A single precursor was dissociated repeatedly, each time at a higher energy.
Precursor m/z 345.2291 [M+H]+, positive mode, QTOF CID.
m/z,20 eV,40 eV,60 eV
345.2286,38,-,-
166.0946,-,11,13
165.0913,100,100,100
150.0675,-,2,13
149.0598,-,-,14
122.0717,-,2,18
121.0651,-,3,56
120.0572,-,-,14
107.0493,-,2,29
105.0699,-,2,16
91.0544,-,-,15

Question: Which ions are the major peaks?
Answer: 165.0913 C10H13O2+, 149.0598 C9H9O2+, 121.0651 C8H9O+, 120.0572 C6H6N3+, 107.0493 C7H7O+, 105.0699 C8H9+, 91.0544 C7H7+
Question: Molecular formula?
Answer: C19H28N4O2
Question: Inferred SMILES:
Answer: N(C)(Cc1cc(OC)c(OC)cc1C)Cc1nnc2n1CCCCC2
